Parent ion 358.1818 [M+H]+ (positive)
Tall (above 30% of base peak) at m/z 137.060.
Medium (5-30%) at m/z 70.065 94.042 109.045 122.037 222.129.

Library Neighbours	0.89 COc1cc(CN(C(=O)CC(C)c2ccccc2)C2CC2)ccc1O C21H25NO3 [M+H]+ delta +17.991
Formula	C21H24FNO3
Fragments	222.129 C13H17FNO+; 109.045 C7H6F+; 94.042 C6H6O+
Rdbe	10
Groups	amide; phenol; methoxy; benzene ring; aryl fluoride
Smiles	COc1cc(CN(C(=O)C(C)Cc2ccccc2F)C2CC2)ccc1O
Instrument	Bruker timsTOF Pro 2
Collision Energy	20/40/60 eV combined
Ccs	180.5
